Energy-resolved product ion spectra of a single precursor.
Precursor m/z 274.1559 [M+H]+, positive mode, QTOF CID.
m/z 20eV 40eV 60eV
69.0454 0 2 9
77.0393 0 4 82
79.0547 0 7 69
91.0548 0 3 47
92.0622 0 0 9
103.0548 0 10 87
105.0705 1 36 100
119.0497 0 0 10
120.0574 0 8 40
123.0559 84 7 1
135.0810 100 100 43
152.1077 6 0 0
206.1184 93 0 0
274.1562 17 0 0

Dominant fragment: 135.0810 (C9H11O+) at low energy, 105.0705 (C8H9+) at high energy.
{"formula": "C15H19N3O2", "smiles": "COc1ccc(CCNC(=O)CCn2cccn2)cc1"}
